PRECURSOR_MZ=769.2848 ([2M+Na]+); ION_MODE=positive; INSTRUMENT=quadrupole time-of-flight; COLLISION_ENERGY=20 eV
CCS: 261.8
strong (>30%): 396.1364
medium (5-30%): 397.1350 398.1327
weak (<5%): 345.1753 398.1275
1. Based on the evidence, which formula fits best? C19H23N3O3S
